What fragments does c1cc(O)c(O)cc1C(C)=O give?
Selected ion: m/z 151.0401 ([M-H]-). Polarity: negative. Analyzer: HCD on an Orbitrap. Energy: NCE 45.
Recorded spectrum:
108.0215:999[C6H4O2-] 109.0293:297[C6H5O2-] 111.0086:57 123.0086:36 124.0164:51 136.0165:48[C7H4O3-] 151.0400:154[C8H7O3-]
